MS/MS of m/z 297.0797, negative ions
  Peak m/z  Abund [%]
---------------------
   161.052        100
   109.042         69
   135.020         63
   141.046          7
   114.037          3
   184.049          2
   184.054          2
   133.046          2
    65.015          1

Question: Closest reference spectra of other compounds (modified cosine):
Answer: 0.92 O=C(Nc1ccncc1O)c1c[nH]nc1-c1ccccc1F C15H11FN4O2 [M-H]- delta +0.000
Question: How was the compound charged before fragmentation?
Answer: [M-H]-
Question: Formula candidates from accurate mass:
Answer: C15H11FN4O2 (+1.3 ppm), C10H14N6O3S (+7.3 ppm), C17H14O5 (+9.6 ppm); 43 CHNOPSFCl formulas within 10 ppm
Question: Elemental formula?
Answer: C15H11FN4O2
Question: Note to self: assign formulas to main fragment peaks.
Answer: 161.052 C9H6FN2-; 141.046 C9H5N2-; 135.020 C6H3N2O2-
Question: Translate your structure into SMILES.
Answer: O=C(Nc1ncccc1O)c1c[nH]nc1-c1ccccc1F
Question: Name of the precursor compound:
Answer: 3-(2-fluorophenyl)-N-(3-hydroxypyridin-2-yl)-1H-pyrazole-4-carboxamide
Question: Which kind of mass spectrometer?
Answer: Bruker timsTOF Pro 2
Question: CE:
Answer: 40 eV
Question: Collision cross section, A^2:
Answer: 165.8
